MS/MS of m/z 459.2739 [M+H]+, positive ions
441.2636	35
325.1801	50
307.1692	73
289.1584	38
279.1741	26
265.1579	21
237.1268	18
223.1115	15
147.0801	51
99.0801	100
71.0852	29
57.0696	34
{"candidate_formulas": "C14H39N10O3PS (+0.3 ppm), C27H38O6 (-0.5 ppm), C19H42N2O8S (+1.0 ppm), C20H38N6O4S (-2.0 ppm), C24H30N10 (+2.5 ppm); 54 CHNOPSFCl formulas within 5 ppm", "formula": "C27H38O6", "smiles": "CC(C)(C)CC(=O)OCC(=O)C1(O)CCC2C3CCC4=CC(=O)C=CC4(C)C3C(O)CC21C", "name": "prednisolone tebutate", "instrument": "Orbitrap ID-X", "collision_energy": "NCE 20%"}
